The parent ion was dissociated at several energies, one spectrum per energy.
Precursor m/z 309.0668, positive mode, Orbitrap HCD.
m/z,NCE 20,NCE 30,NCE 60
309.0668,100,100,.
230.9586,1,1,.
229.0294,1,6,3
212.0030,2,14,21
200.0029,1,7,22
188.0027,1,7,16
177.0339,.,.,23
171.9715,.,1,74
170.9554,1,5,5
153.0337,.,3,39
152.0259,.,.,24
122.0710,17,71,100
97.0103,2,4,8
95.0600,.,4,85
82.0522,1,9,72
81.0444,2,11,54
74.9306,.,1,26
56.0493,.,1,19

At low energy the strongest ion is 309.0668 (C14H15Cl2N4+), but at high energy 122.0710 (C6H8N3+) outgrows it.
In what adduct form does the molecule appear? [M+H]+. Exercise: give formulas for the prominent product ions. 212.0030 C10H8Cl2N+; 200.0029 C9H8Cl2N+; 188.0027 C8H8Cl2N+; 177.0339 C10H8ClN+; 171.9715 C7H4Cl2N+; 153.0337 C8H8ClN+; 152.0259 C8H7ClN+; 122.0710 C6H8N3+. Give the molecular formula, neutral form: C14H14Cl2N4. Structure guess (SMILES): Clc1ccc(N2CCN(c3cnccn3)CC2)cc1Cl.
